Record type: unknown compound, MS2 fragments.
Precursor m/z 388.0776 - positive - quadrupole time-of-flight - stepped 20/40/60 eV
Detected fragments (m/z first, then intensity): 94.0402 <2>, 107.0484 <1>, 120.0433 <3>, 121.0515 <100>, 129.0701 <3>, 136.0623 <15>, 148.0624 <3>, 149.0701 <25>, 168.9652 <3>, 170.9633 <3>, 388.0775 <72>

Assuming [M+H]+, what neutral mass results? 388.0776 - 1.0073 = 387.0703 Da.
The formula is C17H18BrN5O (+2.2 ppm, RDBE 11).
Fragment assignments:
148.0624 C6H6N5+, loss of C11H13BrO
136.0623 C5H6N5+, loss of C12H13BrO
129.0701 C10H9+, loss of C7H10BrN5O
121.0515 C5H5N4+, loss of C12H14BrNO
Interpreted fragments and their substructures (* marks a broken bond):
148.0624 *CNc1ccc2nncn2n1
136.0623 *Nc1ccc2nncn2n1
121.0515 *c1ccc2nncn2n1
The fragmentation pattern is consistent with Brc1cccc(C2(CNc3ccc4nncn4n3)CCOCC2)c1, formula C17H18BrN5O.
